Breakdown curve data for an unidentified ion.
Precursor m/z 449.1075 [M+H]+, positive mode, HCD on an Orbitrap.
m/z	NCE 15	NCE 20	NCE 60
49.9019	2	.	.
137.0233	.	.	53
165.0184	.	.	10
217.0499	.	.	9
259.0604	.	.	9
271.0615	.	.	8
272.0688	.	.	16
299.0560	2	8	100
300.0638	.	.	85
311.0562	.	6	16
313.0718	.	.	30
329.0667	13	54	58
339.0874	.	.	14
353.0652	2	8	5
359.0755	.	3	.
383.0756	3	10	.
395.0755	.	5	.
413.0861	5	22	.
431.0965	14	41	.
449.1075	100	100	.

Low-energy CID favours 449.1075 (C21H21O11+), whereas high-energy CID favours 299.0560 (C16H11O6+).
Q: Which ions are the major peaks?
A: 431.0965 C21H19O10+, 413.0861 C21H17O9+, 329.0667 C17H13O7+, 313.0718 C17H13O6+, 311.0562 C17H11O6+, 300.0638 C16H12O6+, 299.0560 C16H11O6+, 272.0688 C15H12O5+
Q: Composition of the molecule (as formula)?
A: C21H20O11
Q: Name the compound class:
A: Flavonoids / Flavonoid glycosides
Q: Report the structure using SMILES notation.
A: O=c1cc(-c2ccc(O)c(O)c2)oc2c(C3OC(CO)C(O)C(O)C3O)c(O)cc(O)c12
Q: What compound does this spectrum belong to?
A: Orientin
